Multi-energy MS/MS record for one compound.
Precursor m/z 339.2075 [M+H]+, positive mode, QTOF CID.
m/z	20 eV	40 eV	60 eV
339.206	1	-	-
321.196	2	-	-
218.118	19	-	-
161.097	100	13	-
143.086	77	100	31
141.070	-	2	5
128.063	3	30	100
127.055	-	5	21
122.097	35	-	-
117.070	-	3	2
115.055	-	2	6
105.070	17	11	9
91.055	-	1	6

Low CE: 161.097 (C11H13O+) most intense. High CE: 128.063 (C10H8+) most intense.
{"fragments": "218.118 C13H16NO2+; 161.097 C11H13O+; 143.086 C11H11+; 128.063 C10H8+; 127.055 C10H7+; 122.097 C8H12N+; 105.070 C8H9+", "formula": "C21H26N2O2", "name": "2-{[2-(2-methylpropyl)phenyl]formamido}-N-(2-phenylethyl)acetamide", "smiles": "CC(C)Cc1ccccc1C(=O)NCC(=O)NCCc1ccccc1"}
